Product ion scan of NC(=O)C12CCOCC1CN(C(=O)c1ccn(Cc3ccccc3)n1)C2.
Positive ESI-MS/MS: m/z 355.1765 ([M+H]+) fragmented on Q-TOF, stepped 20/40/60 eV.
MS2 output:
above 30% of base peak: 91.054 [C7H7+],185.071 [C11H9N2O+],355.177 [C19H23N4O3+]
5-30%: 157.076 [C10H9N2+],310.155 [C18H20N3O2+]
below 5%: 65.039 [C5H5+],130.065,158.060
